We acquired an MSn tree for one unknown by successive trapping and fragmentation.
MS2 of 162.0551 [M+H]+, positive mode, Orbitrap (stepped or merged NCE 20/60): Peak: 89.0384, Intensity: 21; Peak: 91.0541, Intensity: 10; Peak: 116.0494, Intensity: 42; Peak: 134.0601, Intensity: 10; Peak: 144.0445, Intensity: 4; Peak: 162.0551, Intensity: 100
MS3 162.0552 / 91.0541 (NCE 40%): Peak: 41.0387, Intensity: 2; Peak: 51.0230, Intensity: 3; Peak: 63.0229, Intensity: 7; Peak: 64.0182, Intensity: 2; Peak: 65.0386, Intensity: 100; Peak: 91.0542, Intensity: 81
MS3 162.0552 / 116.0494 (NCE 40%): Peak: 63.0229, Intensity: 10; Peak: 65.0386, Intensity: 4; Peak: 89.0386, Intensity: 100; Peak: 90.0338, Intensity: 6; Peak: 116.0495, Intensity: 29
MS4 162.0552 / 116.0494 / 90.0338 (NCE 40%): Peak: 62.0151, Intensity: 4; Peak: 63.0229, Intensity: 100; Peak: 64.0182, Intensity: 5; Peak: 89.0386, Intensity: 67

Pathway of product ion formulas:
C9H8NO2+, minus CH2O2 gives C8H6N+, minus C2H2 gives C6H4N+
formula	C9H7NO2
smiles	c1ccc(O)c2cc[nH]c(=O)c12
name	1,5-isoquinolinediol
